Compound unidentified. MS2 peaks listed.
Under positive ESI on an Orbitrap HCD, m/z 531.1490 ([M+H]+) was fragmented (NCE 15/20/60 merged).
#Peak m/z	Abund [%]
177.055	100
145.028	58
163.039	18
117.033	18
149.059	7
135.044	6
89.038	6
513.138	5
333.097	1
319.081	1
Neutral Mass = 530.1424
Precursor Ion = C26H27O12+
Fragments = 513.138 C26H25O11+, 177.055 C10H9O3+, 163.039 C9H7O3+, 149.059 C9H9O2+, 145.028 C9H5O2+, 135.044 C8H7O2+, 117.033 C8H5O+, 89.038 C7H5+
Neutral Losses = H2O (water) to 513.138
Diagnostic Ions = 177.055 = feruloyl acylium; 163.039 = caffeoyl acylium
Formula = C26H26O12
Rdbe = 14
Class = Organooxygen compounds
Np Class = Shikimates and Phenylpropanoids / Phenylpropanoids (C6-C3)
Groups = carboxylic acid; ester; phenol; alcohol; methoxy; benzene ring
Smiles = COc1cc(C=CC(=O)OC2CC(O)(C(=O)O)CC(O)C2OC(=O)C=Cc2ccc(O)c(O)c2)ccc1O
Name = 4-Caffeoyl-5-feruloylquinic acid
